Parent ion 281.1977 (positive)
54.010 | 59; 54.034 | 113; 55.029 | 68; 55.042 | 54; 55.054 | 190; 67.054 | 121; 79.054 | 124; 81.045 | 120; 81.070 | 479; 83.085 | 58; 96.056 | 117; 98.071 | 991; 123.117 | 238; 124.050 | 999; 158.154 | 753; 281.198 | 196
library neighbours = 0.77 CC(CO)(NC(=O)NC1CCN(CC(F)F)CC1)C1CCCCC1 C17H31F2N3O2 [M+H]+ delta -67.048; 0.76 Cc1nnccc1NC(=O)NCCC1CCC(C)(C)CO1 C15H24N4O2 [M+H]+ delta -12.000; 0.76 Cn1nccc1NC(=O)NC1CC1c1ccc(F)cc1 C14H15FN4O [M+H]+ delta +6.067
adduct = [M+H]+
candidate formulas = C14H24N4O2 (+1.8 ppm), C11H25FN4O3 (-2.3 ppm), C12H29N2O3P (-4.1 ppm), C13H29ClN2O2 (-4.8 ppm), C9H25ClN8 (+4.8 ppm)
formula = C14H24N4O2
groups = alcohol, urea, pyrazole
smiles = Cn1nccc1NC(=O)NC(C)(CO)C1CCCCC1
instrument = Orbitrap ID-X, MSn scans merged into one pseudo-MS2
collision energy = merged NCE 15/20/30/40/60
